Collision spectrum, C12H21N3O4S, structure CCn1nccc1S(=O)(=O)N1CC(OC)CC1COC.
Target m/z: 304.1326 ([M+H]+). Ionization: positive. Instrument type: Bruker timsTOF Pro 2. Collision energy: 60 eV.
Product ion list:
# intense (>30%)
80.051 [C5H6N+] / 82.066 [C5H8N+] / 98.061 [C5H8NO+] / 114.997 [C3H3N2OS+] / 130.992 [C3H3N2O2S+]
# moderate (5-30%)
68.051 [C4H6N+] / 81.046 [C4H5N2+] / 83.025 / 83.061 [C4H7N2+] / 87.002 [C2H3N2S+] / 97.077 [C5H9N2+] / 111.056
CCS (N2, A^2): 165.3
